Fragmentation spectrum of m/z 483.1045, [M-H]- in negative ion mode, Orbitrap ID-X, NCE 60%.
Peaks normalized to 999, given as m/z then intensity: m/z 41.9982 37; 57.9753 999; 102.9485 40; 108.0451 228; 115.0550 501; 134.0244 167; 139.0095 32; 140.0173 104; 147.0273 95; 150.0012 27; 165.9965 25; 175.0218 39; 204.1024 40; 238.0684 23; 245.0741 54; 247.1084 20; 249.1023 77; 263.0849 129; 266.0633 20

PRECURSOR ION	C24H23N2O5S2-
DIAGNOSTIC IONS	41.9982 = cyanate
FORMULA	C24H24N2O5S2
GROUPS	carboxylic acid; amide; lactam; phenol; thioether; benzene ring
SMILES	Cc1ccc(C=C2SC(=S)N(CCCCCC(=O)Nc3ccc(C(=O)O)c(O)c3)C2=O)cc1
